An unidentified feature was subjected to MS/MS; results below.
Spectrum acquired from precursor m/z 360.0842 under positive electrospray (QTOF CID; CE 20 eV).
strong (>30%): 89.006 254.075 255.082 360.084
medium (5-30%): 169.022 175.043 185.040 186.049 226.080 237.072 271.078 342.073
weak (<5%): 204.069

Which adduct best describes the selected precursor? [M+H]+. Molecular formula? C16H19ClFNO3S. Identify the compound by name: N-[2-(2-chloro-6-fluorophenyl)cyclopropyl]-2-(cyclopropanesulfonyl)-2-methylpropanamide. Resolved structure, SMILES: CC(C)(C(=O)NC1CC1c1c(F)cccc1Cl)S(=O)(=O)C1CC1.
